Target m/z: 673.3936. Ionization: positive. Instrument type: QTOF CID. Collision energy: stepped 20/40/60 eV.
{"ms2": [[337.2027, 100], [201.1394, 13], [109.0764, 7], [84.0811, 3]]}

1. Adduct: [2M+H]+
2. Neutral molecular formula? C20H24N4O
3. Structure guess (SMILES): [nH]1nc(C)c(CC(=O)N2CCC(c3c[nH]c4ccccc34)CC2)c1C
